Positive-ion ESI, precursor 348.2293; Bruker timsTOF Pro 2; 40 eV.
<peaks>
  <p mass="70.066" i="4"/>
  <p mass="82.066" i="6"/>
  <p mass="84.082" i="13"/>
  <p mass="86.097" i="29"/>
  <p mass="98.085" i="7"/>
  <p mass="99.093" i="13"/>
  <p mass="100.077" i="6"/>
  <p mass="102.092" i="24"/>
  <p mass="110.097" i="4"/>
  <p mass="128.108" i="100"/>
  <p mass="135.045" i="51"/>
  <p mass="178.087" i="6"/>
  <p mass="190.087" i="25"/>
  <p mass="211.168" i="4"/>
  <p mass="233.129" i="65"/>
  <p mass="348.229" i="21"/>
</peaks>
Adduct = [M+H]+
Formula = C19H29N3O3
Smiles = c1ccc(C(=O)O)cc1CN1CCN(CC2CN(CC)CCO2)CC1
